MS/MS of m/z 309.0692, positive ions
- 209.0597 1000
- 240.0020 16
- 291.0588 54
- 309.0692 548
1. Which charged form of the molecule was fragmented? [M+H]+
2. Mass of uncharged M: 308.0619
3. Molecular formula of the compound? C17H12N2O2S
4. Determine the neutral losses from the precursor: H2O (water) to 291.0588
5. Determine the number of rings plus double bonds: 13
6. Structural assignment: O=C(Nc1nccs1)c1ccc(C(=O)c2ccccc2)cc1
7. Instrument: Orbitrap ID-X
8. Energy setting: NCE 20%
